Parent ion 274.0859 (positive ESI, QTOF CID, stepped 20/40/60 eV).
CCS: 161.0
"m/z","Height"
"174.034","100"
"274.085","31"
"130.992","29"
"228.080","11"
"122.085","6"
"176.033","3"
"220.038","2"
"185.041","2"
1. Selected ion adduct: [M+H]+
2. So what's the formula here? C10H15N3O4S
3. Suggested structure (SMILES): O=C(O)C(C)NS(=O)(=O)c1cnn(CC2CC2)c1
